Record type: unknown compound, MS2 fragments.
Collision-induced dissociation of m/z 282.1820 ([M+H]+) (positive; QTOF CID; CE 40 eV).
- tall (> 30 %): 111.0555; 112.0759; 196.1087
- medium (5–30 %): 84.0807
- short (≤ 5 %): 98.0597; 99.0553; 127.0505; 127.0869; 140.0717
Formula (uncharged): C14H23N3O3. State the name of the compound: 1-{2-[(2R,6R)-2-methyl-6-(5-methyl-1,3,4-oxadiazol-2-yl)morpholin-4-yl]ethyl}cyclobutan-1-ol. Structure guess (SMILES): Cc1nnc(C2CN(CCC3(O)CCC3)CC(C)O2)o1.
